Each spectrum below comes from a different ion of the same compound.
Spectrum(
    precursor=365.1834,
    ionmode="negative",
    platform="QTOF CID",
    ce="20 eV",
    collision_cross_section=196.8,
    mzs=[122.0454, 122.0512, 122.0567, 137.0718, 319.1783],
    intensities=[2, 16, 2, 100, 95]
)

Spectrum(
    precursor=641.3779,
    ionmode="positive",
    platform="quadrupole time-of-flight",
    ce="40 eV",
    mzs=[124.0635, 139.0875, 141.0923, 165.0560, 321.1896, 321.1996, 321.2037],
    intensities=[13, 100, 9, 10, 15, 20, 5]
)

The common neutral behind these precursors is 320.1852 from 365.1834 as [M+HCOO]-, 320.1853 from 641.3779 as [2M+H]+.
Q: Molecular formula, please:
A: C16H24N4O3
Q: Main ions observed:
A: from the [M+HCOO]- precursor, 319.1783 C16H23N4O3-, 137.0718 C7H9N2O-
Q: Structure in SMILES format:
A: COc1ncc(C)cc1NC(=O)NCC1CCN(C(C)=O)CC1
